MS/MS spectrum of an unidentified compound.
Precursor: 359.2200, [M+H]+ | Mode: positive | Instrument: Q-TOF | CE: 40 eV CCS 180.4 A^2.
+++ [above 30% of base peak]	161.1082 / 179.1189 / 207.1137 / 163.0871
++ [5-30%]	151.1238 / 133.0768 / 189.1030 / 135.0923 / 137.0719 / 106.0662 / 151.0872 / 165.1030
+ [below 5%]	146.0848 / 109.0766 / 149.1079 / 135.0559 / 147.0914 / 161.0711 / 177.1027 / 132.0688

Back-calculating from [M+H]+, 359.2200 - 1.0073 yields a neutral mass of 358.2127 Da.
With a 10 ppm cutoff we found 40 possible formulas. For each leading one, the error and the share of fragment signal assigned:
C15H27FN6O3 -0.4 ppm, 94%
C16H31N4O3P -1.8 ppm, 94%
C18H26N6O2 +2.8 ppm, 99%
Most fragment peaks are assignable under C18H26N6O2, so it is kept (+2.8 ppm, RDBE 9).
Which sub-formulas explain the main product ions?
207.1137 C11H15N2O2+, loss of C7H12N4
189.1030 C11H13N2O+, loss of C7H14N4O
179.1189 C10H15N2O+, loss of C8H12N4O
163.0871 C9H11N2O+, loss of C9H16N4O
161.1082 C10H13N2+, loss of C8H14N4O2
151.1238 C9H15N2+, loss of C9H12N4O2
133.0768 C8H9N2+, loss of C10H18N4O2
Substructures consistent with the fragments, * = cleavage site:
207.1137 *C(=O)c1cn(CC)nc1C1CCOCC1
179.1189 *c1cn(CC)nc1C1CCOCC1
163.0871 *Cn1cc(*)c(C2CCOCC2)n1
Answer: C18H26N6O2, CCn1cc(C(=O)N2CCCC(n3ccnn3)C2)c(C2CCOCC2)n1
Spatial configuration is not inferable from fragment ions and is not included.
